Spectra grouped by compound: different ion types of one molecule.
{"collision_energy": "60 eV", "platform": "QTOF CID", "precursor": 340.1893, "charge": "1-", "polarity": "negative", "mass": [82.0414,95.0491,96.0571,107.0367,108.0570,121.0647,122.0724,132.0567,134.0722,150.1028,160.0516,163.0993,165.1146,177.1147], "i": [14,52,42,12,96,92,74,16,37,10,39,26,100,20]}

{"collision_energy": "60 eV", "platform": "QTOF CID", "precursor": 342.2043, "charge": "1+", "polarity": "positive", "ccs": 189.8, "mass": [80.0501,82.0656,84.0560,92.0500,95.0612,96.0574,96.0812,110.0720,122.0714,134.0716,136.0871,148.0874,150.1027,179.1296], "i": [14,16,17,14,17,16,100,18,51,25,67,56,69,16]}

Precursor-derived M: 341.1966 from 340.1893 as [M-H]-, 341.1970 from 342.2043 as [M+H]+.
Empirical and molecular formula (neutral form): C17H23N7O. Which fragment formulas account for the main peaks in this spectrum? from the [M-H]- precursor, 165.1146 C8H13N4-, 160.0516 C8H6N3O-, 122.0724 C6H8N3-, 108.0570 C5H6N3-, 96.0571 C4H6N3-. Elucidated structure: Cc1nc(C2CCCCN2Cc2cc(-c3cnn(C)c3C)no2)n[nH]1.
